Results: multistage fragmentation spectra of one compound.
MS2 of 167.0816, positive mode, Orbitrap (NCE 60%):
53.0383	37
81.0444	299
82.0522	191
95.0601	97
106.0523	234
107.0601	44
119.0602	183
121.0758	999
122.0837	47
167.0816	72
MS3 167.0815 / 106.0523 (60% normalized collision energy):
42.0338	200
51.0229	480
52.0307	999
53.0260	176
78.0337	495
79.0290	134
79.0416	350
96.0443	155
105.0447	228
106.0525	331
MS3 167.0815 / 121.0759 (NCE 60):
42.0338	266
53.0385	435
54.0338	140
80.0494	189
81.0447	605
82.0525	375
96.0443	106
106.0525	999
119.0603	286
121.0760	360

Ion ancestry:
C8H11N2O2+, minus C2H5O2 gives C6H6N2+
C8H11N2O2+, minus CH2O2 gives C7H9N2+
Question: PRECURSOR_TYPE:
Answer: [M+H]+
Question: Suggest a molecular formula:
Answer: C8H10N2O2
Question: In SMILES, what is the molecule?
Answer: O=C(O)C1CCn2ccnc2C1
